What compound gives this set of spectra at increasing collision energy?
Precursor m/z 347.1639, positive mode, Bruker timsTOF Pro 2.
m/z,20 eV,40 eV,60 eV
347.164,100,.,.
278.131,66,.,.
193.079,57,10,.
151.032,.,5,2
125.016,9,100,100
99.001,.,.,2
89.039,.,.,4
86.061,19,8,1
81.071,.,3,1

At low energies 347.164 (C18H24ClN4O+) dominates the spectrum; 125.016 (C7H6Cl+) does so at high energies.
So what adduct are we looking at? [M+H]+. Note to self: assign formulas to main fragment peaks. 278.131 C16H21ClNO+; 193.079 C12H14Cl+; 125.016 C7H6Cl+; 86.061 C4H8NO+. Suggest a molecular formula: C18H23ClN4O. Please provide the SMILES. C(=O)(CCn1cncn1)N(C)C(c1ccc(Cl)cc1)C1CCCC1.
